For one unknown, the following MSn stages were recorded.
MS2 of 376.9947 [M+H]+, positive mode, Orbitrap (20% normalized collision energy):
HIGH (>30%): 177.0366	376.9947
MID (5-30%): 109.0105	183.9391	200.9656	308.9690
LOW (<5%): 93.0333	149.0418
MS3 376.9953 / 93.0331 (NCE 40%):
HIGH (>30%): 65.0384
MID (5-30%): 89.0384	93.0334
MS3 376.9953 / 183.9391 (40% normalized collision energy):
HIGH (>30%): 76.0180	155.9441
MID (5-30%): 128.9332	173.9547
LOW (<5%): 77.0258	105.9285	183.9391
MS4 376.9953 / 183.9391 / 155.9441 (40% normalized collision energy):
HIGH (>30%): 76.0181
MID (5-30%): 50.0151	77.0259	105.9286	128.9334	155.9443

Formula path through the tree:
C16H14BrN2O2S+, minus C10H9BrN2OS gives C6H5O+
C16H14BrN2O2S+, minus C10H11NOS gives C6H3BrNO+, minus CO gives C5H3BrN+
FORMULA: C16H13BrN2O2S
SMILES: O=C(NCC(c1ccsc1)c1ccco1)c1cncc(Br)c1
